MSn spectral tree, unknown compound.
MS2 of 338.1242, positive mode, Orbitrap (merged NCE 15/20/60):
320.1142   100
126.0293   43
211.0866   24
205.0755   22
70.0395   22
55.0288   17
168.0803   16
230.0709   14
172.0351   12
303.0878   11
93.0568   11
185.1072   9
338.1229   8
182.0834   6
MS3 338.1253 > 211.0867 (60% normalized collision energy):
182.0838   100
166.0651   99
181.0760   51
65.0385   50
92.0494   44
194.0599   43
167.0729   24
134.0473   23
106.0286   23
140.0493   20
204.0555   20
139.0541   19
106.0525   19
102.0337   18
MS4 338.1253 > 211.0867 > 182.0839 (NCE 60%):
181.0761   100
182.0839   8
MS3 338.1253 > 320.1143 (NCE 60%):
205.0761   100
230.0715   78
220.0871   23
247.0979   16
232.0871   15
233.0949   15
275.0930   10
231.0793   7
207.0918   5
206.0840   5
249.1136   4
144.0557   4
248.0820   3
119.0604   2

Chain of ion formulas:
C17H16N5O3+ -(C4H5N3O2)-> C13H11N2O+ -(CHO)-> C12H10N2+
C17H16N5O3+ -(H2O)-> C17H14N5O2+
ADDUCT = [M+H]+
FORMULA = C17H15N5O3
SMILES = Nc1c(C(=O)Nc2ccccc2Nc2ccccc2)[nH]c(=O)[nH]c1=O
